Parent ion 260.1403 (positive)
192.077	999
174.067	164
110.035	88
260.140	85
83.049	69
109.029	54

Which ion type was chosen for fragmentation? [M+H]+. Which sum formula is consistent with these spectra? C14H17N3O2. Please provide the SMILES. O=C(Nc1ccnn1C1CCCC1)c1ccoc1C. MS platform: Bruker timsTOF Pro 2. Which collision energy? 20 eV. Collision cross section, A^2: 161.8.
